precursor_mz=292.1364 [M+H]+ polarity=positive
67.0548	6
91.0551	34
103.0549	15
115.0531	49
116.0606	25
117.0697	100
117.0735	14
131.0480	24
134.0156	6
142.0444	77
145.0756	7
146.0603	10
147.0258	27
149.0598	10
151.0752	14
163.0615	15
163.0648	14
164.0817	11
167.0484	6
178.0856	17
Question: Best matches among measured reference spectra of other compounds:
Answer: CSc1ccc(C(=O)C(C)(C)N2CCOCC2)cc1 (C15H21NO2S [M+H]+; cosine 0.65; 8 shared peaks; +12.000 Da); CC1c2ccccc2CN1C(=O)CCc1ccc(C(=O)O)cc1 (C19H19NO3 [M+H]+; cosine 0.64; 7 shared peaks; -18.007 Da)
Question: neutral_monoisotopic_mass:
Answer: 291.1293
Question: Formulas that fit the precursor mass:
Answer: C16H21NO2S (-0.6 ppm), C14H15F2N5 (-1.5 ppm), C8H17F4N5O2 (-9.3 ppm); 20 CHNOPSFCl formulas within 10 ppm
Question: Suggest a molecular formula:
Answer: C16H21NO2S
Question: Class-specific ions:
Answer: 91.0551 = benzyl/tropylium
Question: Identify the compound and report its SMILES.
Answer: O=C(CS(=O)CC=Cc1ccccc1)NC1CCCC1
Question: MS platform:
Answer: Bruker timsTOF Pro 2
Question: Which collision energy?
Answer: 40 eV
Question: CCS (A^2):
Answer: 246.1
